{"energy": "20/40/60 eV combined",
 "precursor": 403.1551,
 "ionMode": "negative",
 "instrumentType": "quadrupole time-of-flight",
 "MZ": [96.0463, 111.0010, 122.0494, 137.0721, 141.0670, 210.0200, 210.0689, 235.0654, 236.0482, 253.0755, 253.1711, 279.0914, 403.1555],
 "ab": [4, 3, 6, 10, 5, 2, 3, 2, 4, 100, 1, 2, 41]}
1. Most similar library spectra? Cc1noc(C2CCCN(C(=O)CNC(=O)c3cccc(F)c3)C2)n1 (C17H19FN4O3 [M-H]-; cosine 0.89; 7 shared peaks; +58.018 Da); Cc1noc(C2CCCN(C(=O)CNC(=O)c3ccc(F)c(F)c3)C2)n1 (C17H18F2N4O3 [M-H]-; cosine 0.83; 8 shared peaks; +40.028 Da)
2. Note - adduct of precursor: [M-H]-
3. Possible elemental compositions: C17H25F5O5 (+0.4 ppm), C17H34ClFO3S2 (+0.5 ppm), C20H25ClN4O3 (+2.1 ppm), C26H28S2 (-2.1 ppm), C22H25FO6 (-2.8 ppm); 143 CHNOPSFCl formulas within 10 ppm
4. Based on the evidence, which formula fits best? C20H25ClN4O3
5. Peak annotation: 253.0755 C12H14ClN2O2-; 236.0482 C12H11ClNO2-; 141.0670 C6H9N2O2-; 137.0721 C7H9N2O-; 96.0463 C5H6NO-
6. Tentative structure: Cc1noc(C2CCCN(C(=O)C(NC(=O)c3ccc(Cl)cc3)C(C)C)C2)n1
